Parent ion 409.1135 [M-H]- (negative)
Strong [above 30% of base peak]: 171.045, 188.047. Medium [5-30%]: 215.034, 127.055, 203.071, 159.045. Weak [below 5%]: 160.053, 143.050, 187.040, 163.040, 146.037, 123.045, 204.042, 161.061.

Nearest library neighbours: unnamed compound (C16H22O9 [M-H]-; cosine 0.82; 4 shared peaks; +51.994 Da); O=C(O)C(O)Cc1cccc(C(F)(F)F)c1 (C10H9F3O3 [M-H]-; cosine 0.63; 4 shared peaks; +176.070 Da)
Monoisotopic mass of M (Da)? 410.1213
Which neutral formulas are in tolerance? C19H22O10 (-1.3 ppm), C11H25F2N4O6PS (+1.8 ppm), C22H25Cl2FO2 (-1.9 ppm), C12H27FN2O8S2 (+3.6 ppm); 104 CHNOPSFCl formulas within 5 ppm
Write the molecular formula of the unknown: C19H22O10
Compound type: Organooxygen compounds / Carbohydrates and carbohydrate conjugates
Natural-product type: Polyketides; Cyclic polyketides; 2-pyrone derivatives
Compound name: Aloenin
Deduced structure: C1(O)C(CO)OC(Oc2cc(O)cc(C)c2-c2cc(OC)cc(=O)o2)C(O)C1O
Reported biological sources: Aloe arborescens, Aloe vera, among others
Instrument: Orbitrap ID-X
Collision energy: 60% (normalized)
